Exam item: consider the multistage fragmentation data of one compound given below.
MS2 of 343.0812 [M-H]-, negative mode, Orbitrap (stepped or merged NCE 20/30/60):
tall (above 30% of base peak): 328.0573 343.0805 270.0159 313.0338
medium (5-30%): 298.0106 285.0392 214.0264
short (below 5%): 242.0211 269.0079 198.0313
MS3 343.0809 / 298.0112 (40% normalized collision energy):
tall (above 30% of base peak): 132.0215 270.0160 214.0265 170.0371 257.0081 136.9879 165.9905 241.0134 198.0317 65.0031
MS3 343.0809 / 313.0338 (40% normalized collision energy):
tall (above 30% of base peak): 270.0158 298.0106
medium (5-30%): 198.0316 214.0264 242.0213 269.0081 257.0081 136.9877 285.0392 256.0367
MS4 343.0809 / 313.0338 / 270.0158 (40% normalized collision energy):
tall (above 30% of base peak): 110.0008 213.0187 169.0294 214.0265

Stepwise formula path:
C18H15O7-, minus C3H9 gives C15H6O7-
C18H15O7-, minus C2H6 gives C16H9O7-, minus C2H3O gives C14H6O6-
Formula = C18H16O7
Smiles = COc1ccc(-c2cc(=O)c3c(O)c(OC)c(OC)cc3o2)cc1O
Name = Eupatorin
